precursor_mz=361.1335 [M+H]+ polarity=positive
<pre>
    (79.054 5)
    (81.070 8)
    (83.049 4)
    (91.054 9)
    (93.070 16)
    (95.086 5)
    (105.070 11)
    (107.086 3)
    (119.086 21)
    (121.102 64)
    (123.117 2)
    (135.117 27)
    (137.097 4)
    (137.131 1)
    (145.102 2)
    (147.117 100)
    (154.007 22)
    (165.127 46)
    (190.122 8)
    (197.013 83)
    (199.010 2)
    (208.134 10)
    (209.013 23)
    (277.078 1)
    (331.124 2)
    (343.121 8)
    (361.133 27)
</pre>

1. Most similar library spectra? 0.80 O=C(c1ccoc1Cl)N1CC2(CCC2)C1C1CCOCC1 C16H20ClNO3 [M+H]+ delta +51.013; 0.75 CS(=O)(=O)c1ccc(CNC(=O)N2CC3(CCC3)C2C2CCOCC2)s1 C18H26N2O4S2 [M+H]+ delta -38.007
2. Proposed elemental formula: C17H20N4O3S
3. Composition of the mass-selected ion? C17H21N4O3S+
4. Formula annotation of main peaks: 197.013 C6H5N4O2S+, 147.117 C11H15+, 121.102 C9H13+
5. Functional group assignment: amide, thiazole
6. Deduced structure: O=C(c1nnc(-c2cscn2)o1)N1CC2(CCC2)C1C1CCOCC1
7. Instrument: Bruker timsTOF Pro 2
8. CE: 20 eV
9. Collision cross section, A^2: 186.8
